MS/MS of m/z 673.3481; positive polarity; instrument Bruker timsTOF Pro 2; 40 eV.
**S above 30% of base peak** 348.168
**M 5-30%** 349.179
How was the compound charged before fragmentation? [2M+Na]+. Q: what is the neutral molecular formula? C19H23N3O2. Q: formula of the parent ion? C38H46N6NaO4+.
